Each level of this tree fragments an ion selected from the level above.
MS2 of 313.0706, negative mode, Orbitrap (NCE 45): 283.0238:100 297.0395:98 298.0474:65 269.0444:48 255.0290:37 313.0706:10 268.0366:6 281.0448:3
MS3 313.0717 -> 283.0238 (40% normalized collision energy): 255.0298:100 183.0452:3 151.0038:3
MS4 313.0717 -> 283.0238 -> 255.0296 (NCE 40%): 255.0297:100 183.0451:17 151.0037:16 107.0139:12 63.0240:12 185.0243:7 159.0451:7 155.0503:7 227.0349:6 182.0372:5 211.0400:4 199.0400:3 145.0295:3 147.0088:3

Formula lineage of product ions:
C17H13O6- -(C2H6)-> C15H7O6- -(CO)-> C14H7O5-
Adduct: [M-H]-
Formula: C17H14O6
Np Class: Shikimates and Phenylpropanoids; Flavonoids
Name: Velutin
Smiles: COc1cc(O)c2c(=O)cc(-c3ccc(O)c(OC)c3)oc2c1
